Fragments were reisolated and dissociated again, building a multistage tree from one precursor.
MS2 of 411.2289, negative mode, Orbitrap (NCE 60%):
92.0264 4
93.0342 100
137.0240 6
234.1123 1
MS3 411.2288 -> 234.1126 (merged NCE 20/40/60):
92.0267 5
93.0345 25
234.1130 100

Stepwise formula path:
C24H31N2O4- -(C11H15NO)-> C13H16NO3-
Adduct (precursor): [M-H]-. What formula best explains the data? C24H32N2O4. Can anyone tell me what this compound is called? trans-AUCB. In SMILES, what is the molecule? O=C(NC1CCC(Oc2ccc(C(=O)O)cc2)CC1)NC12CC3CC(CC(C3)C1)C2.
